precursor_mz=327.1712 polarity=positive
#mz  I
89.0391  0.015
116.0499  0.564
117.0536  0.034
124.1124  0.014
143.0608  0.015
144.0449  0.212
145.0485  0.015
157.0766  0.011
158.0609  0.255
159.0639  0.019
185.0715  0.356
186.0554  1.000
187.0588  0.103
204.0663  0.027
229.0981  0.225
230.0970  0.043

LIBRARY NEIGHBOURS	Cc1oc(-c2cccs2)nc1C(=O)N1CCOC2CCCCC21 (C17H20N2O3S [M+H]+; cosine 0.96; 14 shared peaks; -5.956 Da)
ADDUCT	[M+H]+
FORMULA	C19H22N2O3
FRAGMENTS	186.0554 C11H8NO2+; 185.0715 C11H9N2O+; 116.0499 C8H6N+
NAME	4-(5-methyl-2-phenyl-1,3-oxazole-4-carbonyl)-octahydro-2H-1,4-benzoxazine
SMILES	Cc1oc(-c2ccccc2)nc1C(=O)N1CCOC2CCCCC21
INSTRUMENT	Bruker timsTOF Pro 2
COLLISION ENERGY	40 eV
CCS	178.8
